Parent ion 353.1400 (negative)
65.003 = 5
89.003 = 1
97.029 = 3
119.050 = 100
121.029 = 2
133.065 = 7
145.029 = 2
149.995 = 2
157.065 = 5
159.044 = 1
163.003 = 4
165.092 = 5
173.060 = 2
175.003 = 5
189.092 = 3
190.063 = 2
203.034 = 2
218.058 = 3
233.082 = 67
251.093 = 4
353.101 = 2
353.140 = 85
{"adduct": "[M-H]-", "formula": "C21H22O5", "np_class": "Shikimates and Phenylpropanoids; Flavonoids", "smiles": "C1(=O)CC(c2ccc(O)cc2)Oc2c(CC=C(C)C)c(O)cc(OC)c21", "name": "Isoxanthohumol(Sophora)", "main_genus": "Humulus", "instrument": "Orbitrap ID-X", "collision_energy": "stepped or merged NCE 20/30/45/60"}
